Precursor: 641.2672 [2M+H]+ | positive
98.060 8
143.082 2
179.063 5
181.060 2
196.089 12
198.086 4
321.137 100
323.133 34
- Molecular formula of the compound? C17H21ClN2O2
- Product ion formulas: 321.137 C17H22ClN2O2+; 196.089 C11H15ClN+; 98.060 C5H8NO+
- Rings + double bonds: 8
- Name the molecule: (2R)-N-{[1-(4-chlorophenyl)cyclobutyl]methyl}-6-oxopiperidine-2-carboxamide
- SMILES: O=C1CCCC(C(=O)NCC2(c3ccc(Cl)cc3)CCC2)N1
- Instrument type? Bruker timsTOF Pro 2
- Energy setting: 40 eV
- CCS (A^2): 244.2
